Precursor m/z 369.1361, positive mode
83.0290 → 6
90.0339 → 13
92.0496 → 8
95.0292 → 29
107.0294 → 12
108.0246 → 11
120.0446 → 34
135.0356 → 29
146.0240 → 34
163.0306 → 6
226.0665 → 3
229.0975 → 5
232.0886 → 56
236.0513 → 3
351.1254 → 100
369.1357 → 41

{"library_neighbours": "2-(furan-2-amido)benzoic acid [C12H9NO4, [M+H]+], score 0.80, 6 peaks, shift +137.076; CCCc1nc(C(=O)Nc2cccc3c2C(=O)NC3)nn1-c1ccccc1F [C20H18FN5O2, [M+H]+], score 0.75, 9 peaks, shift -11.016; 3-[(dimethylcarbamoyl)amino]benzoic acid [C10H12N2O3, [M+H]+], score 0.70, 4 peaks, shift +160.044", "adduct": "[M+H]+", "candidate_formulas": "C19H17FN4O3 (+1.0 ppm), C14H26ClF4O2P (-1.9 ppm), C20H26Cl2O2 (-5.9 ppm), C10H24F3N4O3PS (+8.0 ppm); 105 CHNOPSFCl formulas within 10 ppm", "formula": "C19H17FN4O3", "precursor_ion": "C19H18FN4O3+", "rdbe": "13", "smiles": "CC(C)c1nc(C(=O)Nc2ccccc2C(=O)O)nn1-c1cccc(F)c1", "instrument": "Bruker timsTOF Pro 2", "collision_energy": "20/40/60 eV combined", "ccs": "191.2"}
